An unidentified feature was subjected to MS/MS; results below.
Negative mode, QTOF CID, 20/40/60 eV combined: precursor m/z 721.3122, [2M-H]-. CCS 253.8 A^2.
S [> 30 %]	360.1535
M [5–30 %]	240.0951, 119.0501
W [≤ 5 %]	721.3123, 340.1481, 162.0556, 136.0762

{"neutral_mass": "361.1602", "precursor_ion": "C38H41F4N6O4-", "fragments": "240.0951 C11H12F2N3O-; 162.0556 C9H8NO2-; 136.0762 C8H10NO-; 119.0501 C8H7O-", "formula": "C19H21F2N3O2", "groups": "phenol; aniline nitrogen; urea; benzene ring; pyrrolidine; aryl fluoride", "smiles": "O=C(NCCc1cccc(O)c1)NC1CCN(c2c(F)cccc2F)C1"}
